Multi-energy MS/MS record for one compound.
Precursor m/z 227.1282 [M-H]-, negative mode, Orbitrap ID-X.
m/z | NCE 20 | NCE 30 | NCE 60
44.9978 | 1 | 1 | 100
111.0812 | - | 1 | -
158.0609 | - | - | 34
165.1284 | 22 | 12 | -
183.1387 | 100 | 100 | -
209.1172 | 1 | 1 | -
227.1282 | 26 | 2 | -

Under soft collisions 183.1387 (C11H19O2-) leads; under hard collisions 44.9978 (CHO2-) leads.
- Suggest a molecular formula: C12H20O4
- Structure, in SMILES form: C(CCCCCCC=CC(=O)O)CC(=O)O
- Compound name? Traumatic acid
